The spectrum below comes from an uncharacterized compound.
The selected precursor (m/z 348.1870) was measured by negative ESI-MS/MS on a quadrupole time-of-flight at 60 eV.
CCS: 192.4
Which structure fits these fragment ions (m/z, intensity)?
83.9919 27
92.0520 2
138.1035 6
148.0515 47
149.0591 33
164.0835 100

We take [M-H]-, so the intact neutral weighs 348.1870 + 1.0073 = 349.1943 Da.
Within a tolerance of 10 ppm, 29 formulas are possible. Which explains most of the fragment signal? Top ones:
C17H27N5OS +1.8 ppm, 100%
C12H22F3N9 -2.1 ppm, 87%
C19H28ClN3O +6.3 ppm, 87%
C14H23N9O2 -9.1 ppm, 87%
No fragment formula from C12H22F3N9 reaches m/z 83.9919, yet C17H27N5OS explains it as C3H2NS-.
Assigned: C17H27N5OS; ppm error +1.8; rings + double bonds 7.
Sub-formulas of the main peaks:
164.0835 C8H10N3O-, loss of C9H16N2S
138.1035 C7H12N3-, loss of C10H14N2OS
83.9919 C3H2NS-, loss of C14H24N4O
Substructures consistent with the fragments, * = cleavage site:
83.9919 *c1nccs1
Hit: 1-(1,3-di-tert-butyl-1H-pyrazol-5-yl)-3-methyl-3-[(1,3-thiazol-2-yl)methyl]urea, C17H27N5OS, CN(Cc1nccs1)C(=O)Nc1cc(C(C)(C)C)nn1C(C)(C)C
